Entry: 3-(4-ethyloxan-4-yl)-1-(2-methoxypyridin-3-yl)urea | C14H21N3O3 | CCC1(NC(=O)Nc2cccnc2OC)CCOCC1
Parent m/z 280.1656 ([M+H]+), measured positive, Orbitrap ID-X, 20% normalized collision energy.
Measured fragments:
69.070   2 = C5H9+
95.085   5 = C7H11+
110.048   3 = C5H6N2O+
113.096   11 = C7H13O+
125.071   100 = C6H9N2O+
130.123   4 = C7H16NO+
151.050   22 = C7H7N2O2+
168.077   60 = C7H10N3O2+
280.166   9 = C14H22N3O3+
